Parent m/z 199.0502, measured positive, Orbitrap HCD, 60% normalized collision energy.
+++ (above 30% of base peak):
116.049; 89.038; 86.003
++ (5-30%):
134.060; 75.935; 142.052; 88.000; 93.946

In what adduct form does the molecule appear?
[M+H-H2O]+
Determine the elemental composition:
C11H8N2O3
Exercise: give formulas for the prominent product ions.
142.052 C9H6N2+
2D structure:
O=C(O)c1ccc(-c2ccccn2)[nH]c1=O
